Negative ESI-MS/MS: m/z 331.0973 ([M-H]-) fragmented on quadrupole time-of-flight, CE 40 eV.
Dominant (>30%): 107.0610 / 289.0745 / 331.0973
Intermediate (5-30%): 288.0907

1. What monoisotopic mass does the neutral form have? 332.1040
2. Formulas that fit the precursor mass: C21H16O4 (-0.9 ppm), C16H17ClN4O2 (+1.7 ppm), C10H17F4N4O2P (+6.2 ppm); 82 CHNOPSFCl formulas within 10 ppm
3. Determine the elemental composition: C16H17ClN4O2
4. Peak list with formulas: 288.0907 C15H15ClN3O-; 107.0610 C6H7N2-
5. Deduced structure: Cc1c(Cl)cccc1C(=O)N1CCC(c2cc(O)nc(N)n2)C1
6. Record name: 2-amino-6-[1-(3-chloro-2-methylbenzoyl)pyrrolidin-3-yl]pyrimidin-4-ol
